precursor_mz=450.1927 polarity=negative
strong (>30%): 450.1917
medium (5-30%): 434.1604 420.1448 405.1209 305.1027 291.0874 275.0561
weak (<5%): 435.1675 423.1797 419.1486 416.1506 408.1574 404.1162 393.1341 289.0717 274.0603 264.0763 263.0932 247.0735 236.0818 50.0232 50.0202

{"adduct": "[M-H]-", "candidate_formulas": "C15H34FN3O9S (0.0 ppm), C14H27ClF5N9 (+0.4 ppm), C27H25N5O2 (-1.9 ppm), C15H36F2N5O2PS2 (-3.6 ppm); 83 CHNOPSFCl formulas within 5 ppm", "formula": "C27H25N5O2", "smiles": "COc1ccc2c(Nc3cc(NC(=O)c4cccc(C(C)(C)C#N)c4)ccc3C)ncnc2c1", "instrument": "Orbitrap ID-X", "collision_energy": "merged NCE 20/45/60"}
